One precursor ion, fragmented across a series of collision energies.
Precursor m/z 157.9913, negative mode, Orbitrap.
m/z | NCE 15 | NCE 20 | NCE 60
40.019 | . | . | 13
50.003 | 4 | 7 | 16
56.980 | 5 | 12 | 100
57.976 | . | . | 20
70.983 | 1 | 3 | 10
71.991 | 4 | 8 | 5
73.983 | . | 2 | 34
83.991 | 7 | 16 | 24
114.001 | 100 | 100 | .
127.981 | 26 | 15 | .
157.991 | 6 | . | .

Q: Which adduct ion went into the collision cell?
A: [M-H]-
Q: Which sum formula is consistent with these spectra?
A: C5H5NO3S
Q: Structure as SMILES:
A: O=C(O)c1csc(CO)n1
